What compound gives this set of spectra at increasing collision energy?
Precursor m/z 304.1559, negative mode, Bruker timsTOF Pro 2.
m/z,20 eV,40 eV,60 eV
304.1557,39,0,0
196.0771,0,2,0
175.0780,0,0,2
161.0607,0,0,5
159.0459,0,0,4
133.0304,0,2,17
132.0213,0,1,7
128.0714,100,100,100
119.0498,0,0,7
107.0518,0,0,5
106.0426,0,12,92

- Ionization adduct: [M-H]-
- What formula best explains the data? C17H23NO4
- Structural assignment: CC(C)Oc1cccc(CC(=O)N2CCC(C(=O)O)CC2)c1
